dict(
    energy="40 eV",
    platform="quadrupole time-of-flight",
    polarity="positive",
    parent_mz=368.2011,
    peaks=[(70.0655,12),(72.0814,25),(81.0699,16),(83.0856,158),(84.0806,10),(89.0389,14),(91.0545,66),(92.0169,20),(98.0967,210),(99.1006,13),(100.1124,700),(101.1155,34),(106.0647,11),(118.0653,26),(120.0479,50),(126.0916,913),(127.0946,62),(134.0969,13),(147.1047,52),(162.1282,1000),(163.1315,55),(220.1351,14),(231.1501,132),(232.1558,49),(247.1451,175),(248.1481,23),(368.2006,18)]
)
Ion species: [M+H]+
Mass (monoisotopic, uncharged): 367.1930
Neutral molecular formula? C18H29N3O3S
Any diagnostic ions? 91.0545 = benzyl/tropylium
Which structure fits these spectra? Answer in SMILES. CCN(CC)S(=O)(=O)c1ccc(CNC(=O)N2CCCCCC2)cc1
